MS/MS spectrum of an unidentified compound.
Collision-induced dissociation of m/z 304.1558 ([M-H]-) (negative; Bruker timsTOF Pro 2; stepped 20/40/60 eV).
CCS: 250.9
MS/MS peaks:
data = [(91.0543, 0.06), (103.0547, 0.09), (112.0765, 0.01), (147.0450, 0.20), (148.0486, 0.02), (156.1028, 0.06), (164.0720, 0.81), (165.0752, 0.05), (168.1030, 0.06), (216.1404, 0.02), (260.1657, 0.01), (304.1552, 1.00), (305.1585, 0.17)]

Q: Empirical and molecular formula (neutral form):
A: C17H23NO4
Q: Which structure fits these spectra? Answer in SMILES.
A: CC1CCC(CCC(=O)NC(Cc2ccccc2)C(=O)O)O1
Q: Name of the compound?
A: (2R)-2-[3-(5-methyloxolan-2-yl)propanamido]-3-phenylpropanoic acid
